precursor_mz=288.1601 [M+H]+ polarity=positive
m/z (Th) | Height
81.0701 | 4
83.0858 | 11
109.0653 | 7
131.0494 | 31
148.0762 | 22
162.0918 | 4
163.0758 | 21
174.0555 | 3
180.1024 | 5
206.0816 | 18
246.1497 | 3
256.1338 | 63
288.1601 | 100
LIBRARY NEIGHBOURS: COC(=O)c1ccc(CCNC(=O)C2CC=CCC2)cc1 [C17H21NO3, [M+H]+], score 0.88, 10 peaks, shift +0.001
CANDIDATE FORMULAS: C17H21NO3 (+2.4 ppm), C12H22ClN5O (+5.3 ppm), C15H18FN5 (-6.3 ppm), C12H21F4NO2 (+6.9 ppm); 16 CHNOPSFCl formulas within 10 ppm
FORMULA: C17H21NO3
FRAGMENTS: 256.1338 C16H18NO2+, 148.0762 C9H10NO+, 131.0494 C9H7O+
GROUPS: ester, amide, methoxy, benzene ring
SMILES: COC(=O)c1ccc(CCNC(=O)CC2C=CCC2)cc1
INSTRUMENT: Bruker timsTOF Pro 2
COLLISION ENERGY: 20 eV
CCS: 169.6
